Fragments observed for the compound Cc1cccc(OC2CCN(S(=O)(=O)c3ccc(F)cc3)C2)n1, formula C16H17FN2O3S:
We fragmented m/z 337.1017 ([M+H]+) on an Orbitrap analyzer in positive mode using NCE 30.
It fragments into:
337.1012 ... 278; 228.0488 ... 669; 158.9909 ... 873; 150.0912 ... 59; 123.0351 ... 78; 113.0395 ... 33; 110.0599 ... 1000; 68.0493 ... 65
